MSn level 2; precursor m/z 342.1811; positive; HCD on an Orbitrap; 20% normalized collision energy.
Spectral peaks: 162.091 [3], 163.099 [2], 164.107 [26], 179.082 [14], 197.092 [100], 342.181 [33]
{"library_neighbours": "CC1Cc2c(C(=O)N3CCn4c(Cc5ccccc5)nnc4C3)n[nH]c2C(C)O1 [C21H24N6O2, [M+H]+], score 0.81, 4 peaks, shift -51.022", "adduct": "[M+H]+", "candidate_formulas": "C19H23N3O3 (-0.3 ppm), C14H24ClN7O (+2.2 ppm), C13H24N7O2P (+2.7 ppm), C19H26ClF2N (+4.8 ppm); 19 CHNOPSFCl formulas within 5 ppm", "formula": "C19H23N3O3", "smiles": "COc1ccc2c(c1)CCCN2C(=O)c1n[nH]c2c1CC(C)OC2C"}
